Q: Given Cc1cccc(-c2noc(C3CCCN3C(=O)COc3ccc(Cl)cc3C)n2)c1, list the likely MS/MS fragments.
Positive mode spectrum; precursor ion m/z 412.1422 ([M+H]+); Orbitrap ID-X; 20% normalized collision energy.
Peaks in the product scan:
**intense (30-100%)** 252.079, 224.084
**moderate (5-30%)** 70.065
**faint (0-5%)** 412.142, 155.026
